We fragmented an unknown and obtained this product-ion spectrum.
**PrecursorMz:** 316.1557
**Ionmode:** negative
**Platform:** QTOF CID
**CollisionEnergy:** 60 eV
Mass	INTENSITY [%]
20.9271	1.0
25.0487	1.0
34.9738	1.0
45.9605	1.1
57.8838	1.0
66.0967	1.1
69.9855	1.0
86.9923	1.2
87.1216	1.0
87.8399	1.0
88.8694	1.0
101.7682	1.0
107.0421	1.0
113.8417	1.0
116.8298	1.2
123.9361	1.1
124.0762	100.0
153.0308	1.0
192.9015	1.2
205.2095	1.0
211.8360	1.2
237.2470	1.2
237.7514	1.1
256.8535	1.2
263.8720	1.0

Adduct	[M-H]-
Neutral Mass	317.1627
Precursor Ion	C18H22NO4-
Fragments	124.0762 C7H10NO-
Formula	C18H23NO4
Rdbe	8
Groups	carboxylic acid, amide, methoxy, benzene ring
Smiles	O=C(O)C(CNC(=O)C1CC1C1CC1)Cc1ccccc1OC
Name	3-({[1,1'-bi(cyclopropane)]-2-yl}formamido)-2-[(2-methoxyphenyl)methyl]propanoic acid
